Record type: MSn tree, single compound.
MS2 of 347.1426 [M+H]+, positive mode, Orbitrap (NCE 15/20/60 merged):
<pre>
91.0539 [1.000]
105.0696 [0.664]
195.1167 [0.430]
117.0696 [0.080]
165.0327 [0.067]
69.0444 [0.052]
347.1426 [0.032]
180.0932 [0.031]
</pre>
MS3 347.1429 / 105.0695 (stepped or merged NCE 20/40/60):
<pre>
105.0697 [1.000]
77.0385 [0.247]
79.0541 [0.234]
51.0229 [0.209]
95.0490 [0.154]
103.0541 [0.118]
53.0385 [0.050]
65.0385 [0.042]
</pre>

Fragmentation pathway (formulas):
C18H23N2O3S+, minus C10H14N2O3S gives C8H9+
{"formula": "C18H22N2O3S", "smiles": "Cc1ccc(CNC(=O)CN(Cc2ccccc2)S(C)(=O)=O)cc1"}
